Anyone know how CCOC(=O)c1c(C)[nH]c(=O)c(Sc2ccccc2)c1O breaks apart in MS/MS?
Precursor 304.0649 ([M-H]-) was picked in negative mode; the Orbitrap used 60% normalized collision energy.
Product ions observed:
- Tall (30-100%): 149.005, 136.993 [C6H3NOS-], 111.014 [C5H5NS-], 110.006 [C5H4NS-], 109.011 [C6H5S-], 93.987, 82.029, 65.998
- Medium (5-30%): 183.035 [C8H9NO2S-], 180.982 [C7H3NO3S-], 172.021 [C10H6NS-], 155.003 [C6H5NO2S-], 153.995 [C6H4NO2S-], 139.009 [C6H5NOS-], 126.001 [C5H4NOS-], 108.998 [C5H3NS-], 94.983, 71.967, 66.034, 41.998 [CNO-]
